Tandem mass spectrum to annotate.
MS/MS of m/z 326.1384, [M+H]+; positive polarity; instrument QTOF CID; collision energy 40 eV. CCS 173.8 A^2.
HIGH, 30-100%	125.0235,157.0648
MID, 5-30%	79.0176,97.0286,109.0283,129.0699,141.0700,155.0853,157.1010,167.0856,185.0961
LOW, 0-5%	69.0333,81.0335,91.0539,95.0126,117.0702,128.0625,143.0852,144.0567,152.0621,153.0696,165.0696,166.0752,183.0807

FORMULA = C19H19NO4
SMILES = O=C(O)c1ccc(CNC(=O)C2CC23CCCc2ccccc23)o1
